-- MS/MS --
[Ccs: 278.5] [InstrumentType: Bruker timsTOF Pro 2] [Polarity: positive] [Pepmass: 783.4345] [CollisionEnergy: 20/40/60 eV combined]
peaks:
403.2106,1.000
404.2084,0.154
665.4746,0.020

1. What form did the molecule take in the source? [2M+Na]+
2. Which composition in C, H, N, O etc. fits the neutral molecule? C22H28N4O2
